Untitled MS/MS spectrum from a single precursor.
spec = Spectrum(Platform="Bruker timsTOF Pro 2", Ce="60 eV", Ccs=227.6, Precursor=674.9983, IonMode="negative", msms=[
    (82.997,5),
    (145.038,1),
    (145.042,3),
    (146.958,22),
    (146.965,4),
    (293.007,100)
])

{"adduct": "[2M-H]-", "neutral_mass": "338.0031", "formula": "C13H10N2O5S2", "rdbe": "10", "smiles": "O=C(O)c1cc(S(=O)(=O)Nc2cccc3c2C(=O)NC3)cs1"}
